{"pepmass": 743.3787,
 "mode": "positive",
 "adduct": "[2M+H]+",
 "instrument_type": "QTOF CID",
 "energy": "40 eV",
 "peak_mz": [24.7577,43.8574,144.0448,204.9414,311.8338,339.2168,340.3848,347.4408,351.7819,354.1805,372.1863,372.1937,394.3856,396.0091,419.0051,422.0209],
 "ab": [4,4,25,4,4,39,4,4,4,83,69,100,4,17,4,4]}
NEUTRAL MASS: 371.1845
FORMULA: C20H25N3O4
FRAGMENTS: 372.1937 C20H26N3O4+, 354.1805 C20H24N3O3+, 144.0448 C9H6NO+
GROUPS: carboxylic acid; amide; benzene ring; indole; piperazine
SMILES: CC(C)(C)C(C(=O)O)C(=O)N1CCN(C(=O)c2cc3ccccc3[nH]2)CC1
